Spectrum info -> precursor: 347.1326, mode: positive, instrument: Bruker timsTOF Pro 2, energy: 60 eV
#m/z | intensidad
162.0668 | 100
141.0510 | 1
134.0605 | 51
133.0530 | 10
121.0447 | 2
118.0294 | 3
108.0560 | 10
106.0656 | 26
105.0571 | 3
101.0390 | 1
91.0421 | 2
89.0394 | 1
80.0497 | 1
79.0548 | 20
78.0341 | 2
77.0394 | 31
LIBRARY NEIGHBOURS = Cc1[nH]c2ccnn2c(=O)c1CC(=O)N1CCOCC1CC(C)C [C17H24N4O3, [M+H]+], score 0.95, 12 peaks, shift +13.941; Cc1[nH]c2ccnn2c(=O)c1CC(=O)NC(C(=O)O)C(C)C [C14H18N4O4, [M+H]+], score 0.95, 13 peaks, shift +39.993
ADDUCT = [M+H]+
CANDIDATE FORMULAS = C12H19F5N4S (+0.8 ppm), C13H24F2O6S (-2.4 ppm), C17H25ClFO2P (-3.3 ppm), C17H16F2N4O2 (+3.4 ppm), C14H22F4O3S (+7.9 ppm); 77 CHNOPSFCl formulas within 10 ppm
FORMULA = C17H16F2N4O2
FRAGMENTS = 108.0560 C5H6N3+
SMILES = C(C(=O)NCCc1cc(F)cc(F)c1)c1c(C)[nH]c2ccnn2c1=O
